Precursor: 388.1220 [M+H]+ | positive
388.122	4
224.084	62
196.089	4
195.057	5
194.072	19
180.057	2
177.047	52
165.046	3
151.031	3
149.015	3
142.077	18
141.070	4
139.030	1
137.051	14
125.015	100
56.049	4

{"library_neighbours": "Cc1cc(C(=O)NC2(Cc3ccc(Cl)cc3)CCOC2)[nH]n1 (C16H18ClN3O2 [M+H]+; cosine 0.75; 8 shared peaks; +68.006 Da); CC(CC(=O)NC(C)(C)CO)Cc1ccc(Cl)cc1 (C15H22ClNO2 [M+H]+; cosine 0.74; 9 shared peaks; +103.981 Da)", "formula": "C20H19ClFN3O2", "fragments": "224.084 C12H15ClNO+, 194.072 C9H9FN3O+, 177.047 C11H10Cl+", "groups": "secondary amine; benzene ring; aryl fluoride; aryl chloride", "smiles": "Fc1ccc(-c2noc(CNC3(Cc4ccc(Cl)cc4)CCOC3)n2)cc1", "instrument": "Orbitrap ID-X", "collision_energy": "stepped or merged NCE 15/20/60"}
